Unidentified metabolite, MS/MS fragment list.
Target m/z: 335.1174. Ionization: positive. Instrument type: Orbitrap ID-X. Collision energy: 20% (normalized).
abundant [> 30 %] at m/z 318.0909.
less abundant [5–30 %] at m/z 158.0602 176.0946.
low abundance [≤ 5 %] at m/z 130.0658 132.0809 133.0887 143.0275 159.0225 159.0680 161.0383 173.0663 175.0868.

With [M+H]+ as the ion type, we get M = 335.1174 - 1.0073 = 334.1101.
Candidates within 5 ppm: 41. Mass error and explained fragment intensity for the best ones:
C13H12F2N8O -0.3 ppm, 97%
C15H18N4O3S +0.5 ppm, 98%
C15H15F5N2O -1.0 ppm, 96%
C23H14N2O -1.5 ppm, 95%
C10H19ClN8OS +3.0 ppm, 92%
Flag: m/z 143.0275 has no C13H12F2N8O-derived formula; C15H18N4O3S gives C5H7N2OS+.
Preferred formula C15H18N4O3S -- +0.5 ppm, RDBE 9, strongest fragment support.
Interpretation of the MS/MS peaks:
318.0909 C15H16N3O3S+, loss of ammonia (H3N)
176.0946 C10H12N2O+, loss of C5H7N2O2S
158.0602 C10H8NO+, loss of C5H11N3O2S
Likely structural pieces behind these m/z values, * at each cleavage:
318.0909 *C(=O)c1cccc2c1CCCN2S(=O)(=O)c1cnn(CC)c1
176.0946 *N1CCCc2c(C(N)=O)cccc21
158.0602 *C(=O)c1cccc2c1CCCN2*
Everything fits 1-[(1-ethyl-1H-pyrazol-4-yl)sulfonyl]-1,2,3,4-tetrahydroquinoline-5-carboxamide, C15H18N4O3S, SMILES c12c(C(N)=O)cccc1N(S(=O)(=O)c1cnn(CC)c1)CCC2.
